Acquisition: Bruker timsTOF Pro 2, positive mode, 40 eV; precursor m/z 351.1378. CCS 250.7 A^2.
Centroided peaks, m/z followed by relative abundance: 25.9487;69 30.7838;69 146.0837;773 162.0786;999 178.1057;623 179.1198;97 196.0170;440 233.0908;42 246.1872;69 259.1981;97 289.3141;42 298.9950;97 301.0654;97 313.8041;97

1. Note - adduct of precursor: [M+H]+
2. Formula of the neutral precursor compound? C17H22N2O4S
3. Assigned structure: COc1ccc(C)cc1Cc1noc(CC2CCCS(=O)(=O)C2)n1
